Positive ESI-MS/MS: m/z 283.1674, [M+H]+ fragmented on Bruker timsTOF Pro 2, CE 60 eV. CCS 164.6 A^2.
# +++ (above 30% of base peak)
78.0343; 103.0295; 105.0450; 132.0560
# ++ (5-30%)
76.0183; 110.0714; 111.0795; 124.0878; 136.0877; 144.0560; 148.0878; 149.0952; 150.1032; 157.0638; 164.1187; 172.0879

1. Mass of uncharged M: 282.1593
2. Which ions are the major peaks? 172.0879 C10H10N3+, 150.1032 C8H12N3+, 148.0878 C8H10N3+, 132.0560 C7H6N3+, 105.0450 C6H5N2+, 103.0295 C6H3N2+, 78.0343 C5H4N+, 76.0183 C5H2N+
3. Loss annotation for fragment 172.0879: C5H9N3
4. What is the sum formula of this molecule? C15H18N6
5. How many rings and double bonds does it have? 10
6. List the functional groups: aniline nitrogen; nitrile; pyridine
7. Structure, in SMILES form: CCc1nnc2n1CC(CNc1ncccc1C#N)CC2
8. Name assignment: 2-[({3-ethyl-5H,6H,7H,8H-[1,2,4]triazolo[4,3-a]pyridin-6-yl}methyl)amino]pyridine-3-carbonitrile
